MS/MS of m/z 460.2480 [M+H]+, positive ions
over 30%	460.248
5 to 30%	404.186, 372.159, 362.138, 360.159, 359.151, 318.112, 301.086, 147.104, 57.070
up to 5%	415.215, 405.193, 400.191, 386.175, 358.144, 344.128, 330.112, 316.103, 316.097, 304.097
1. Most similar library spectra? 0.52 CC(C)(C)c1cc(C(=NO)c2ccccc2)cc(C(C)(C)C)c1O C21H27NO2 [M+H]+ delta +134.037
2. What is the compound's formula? C29H33NO4
3. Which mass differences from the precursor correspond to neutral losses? C4H8 (butene) to 404.186
4. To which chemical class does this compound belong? Benzenoids > Benzene and substituted derivatives > Terphenyls
5. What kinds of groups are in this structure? carboxylic acid, alcohol, aniline nitrogen, benzene ring, pyrrolidine
6. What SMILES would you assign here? CC(C)(C)c1cc(-c2cc(-c3ccc(C(=O)O)cc3)ccc2OCCO)ccc1N1CCCC1
7. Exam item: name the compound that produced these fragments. Trifarotene
8. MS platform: Orbitrap ID-X
9. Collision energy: stepped or merged NCE 20/45/60
